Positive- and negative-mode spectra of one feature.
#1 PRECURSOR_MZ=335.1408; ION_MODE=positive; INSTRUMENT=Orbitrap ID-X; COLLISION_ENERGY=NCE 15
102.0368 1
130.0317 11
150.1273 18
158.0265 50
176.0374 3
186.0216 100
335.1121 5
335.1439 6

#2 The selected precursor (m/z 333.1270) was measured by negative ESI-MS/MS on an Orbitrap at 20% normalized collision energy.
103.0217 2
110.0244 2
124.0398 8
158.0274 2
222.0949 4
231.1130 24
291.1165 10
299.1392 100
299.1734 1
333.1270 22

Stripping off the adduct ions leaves 334.1335 from 335.1408 as [M+H]+, 334.1343 from 333.1270 as [M-H]-.
formula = C17H22N2O3S
fragments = from the [M-H]- precursor, 299.1392 C17H19N2O3-, 291.1165 C15H19N2O2S-, 231.1130 C13H15N2O2-, 124.0398 C6H6NO2-
smiles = c1cc(CCCC)ccc1NC(=O)CN1C(=O)CSC(C)C1=O
name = N-(4-butylphenyl)-2-(2-methyl-3,5-dioxothiomorpholin-4-yl)acetamide
